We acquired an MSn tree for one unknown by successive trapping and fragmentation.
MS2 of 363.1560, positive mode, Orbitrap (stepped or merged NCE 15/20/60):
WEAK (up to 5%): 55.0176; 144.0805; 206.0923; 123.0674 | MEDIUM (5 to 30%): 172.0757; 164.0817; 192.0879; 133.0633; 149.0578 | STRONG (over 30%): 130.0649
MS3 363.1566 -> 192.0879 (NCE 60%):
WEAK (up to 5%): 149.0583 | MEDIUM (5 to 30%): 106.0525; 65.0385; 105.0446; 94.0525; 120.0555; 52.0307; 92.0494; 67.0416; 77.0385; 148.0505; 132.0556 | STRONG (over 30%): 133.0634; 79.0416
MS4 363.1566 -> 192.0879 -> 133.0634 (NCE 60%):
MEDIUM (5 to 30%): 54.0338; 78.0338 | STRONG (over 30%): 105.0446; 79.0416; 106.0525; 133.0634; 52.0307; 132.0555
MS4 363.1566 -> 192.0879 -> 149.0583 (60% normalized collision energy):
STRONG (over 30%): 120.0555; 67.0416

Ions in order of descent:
C19H19N6O2+ -(C11H9NO)-> C8H10N5O+ -(CH3N2)-> C7H7N3O+
Adduct	[M+H]+
Formula	C19H18N6O2
Smiles	COc1ccc(NC(=O)CCc2c[nH]c3ccccc23)cc1-n1cnnn1
